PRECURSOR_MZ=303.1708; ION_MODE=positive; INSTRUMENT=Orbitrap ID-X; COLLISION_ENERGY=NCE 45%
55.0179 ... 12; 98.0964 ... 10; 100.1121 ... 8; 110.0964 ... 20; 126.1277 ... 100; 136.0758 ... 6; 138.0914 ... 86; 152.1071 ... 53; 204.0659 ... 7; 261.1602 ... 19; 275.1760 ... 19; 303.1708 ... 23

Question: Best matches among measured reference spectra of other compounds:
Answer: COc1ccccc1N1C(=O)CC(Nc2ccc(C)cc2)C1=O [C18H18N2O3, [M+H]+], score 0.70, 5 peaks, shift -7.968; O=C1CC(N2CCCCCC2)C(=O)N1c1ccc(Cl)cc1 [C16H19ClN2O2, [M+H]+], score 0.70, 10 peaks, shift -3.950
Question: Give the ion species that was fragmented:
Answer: [M+H]+
Question: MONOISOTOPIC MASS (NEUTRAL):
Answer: 302.1630
Question: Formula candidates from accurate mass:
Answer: C8H24FN6O3P (+1.2 ppm), C12H25F3N2OS (-1.5 ppm), C17H22N2O3 (+1.6 ppm), C12H23ClN6O (+4.4 ppm); 12 CHNOPSFCl formulas within 5 ppm
Question: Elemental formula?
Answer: C17H22N2O3
Question: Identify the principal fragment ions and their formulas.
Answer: 261.1602 C15H21N2O2+; 152.1071 C9H14NO+; 138.0914 C8H12NO+; 126.1277 C8H16N+; 110.0964 C7H12N+
Question: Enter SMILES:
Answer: COc1ccc(N2C(=O)CC(N3CCC(C)CC3)C2=O)cc1
Question: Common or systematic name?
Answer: 1-(4-Methoxyphenyl)-3-(4-methyl-1-piperidinyl)-2,5-pyrrolidinedione
